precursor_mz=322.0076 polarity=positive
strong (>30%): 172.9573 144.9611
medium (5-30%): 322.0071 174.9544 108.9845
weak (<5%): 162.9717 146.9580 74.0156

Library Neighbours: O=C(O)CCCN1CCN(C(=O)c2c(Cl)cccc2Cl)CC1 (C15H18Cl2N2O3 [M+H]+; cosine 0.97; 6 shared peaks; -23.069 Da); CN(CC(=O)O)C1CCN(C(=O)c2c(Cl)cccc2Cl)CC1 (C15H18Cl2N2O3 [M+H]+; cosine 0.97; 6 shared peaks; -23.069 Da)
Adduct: [M+H]+
Candidate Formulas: C12H13Cl2NO3S (+3.1 ppm), C17H8NO2PS (-3.2 ppm), C9H4FN9S2 (-3.7 ppm); 84 CHNOPSFCl formulas within 10 ppm
Formula: C12H13Cl2NO3S
Fragments: 144.9611 C6H3Cl2+, 108.9845 C6H2Cl+
Groups: amide; sulfone; benzene ring; pyrrolidine; aryl chloride
Smiles: O=C(c1cc(Cl)cc(Cl)c1)N1CCC(S(C)(=O)=O)C1
Instrument: Bruker timsTOF Pro 2
Collision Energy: 20/40/60 eV combined
Ccs: 168.9
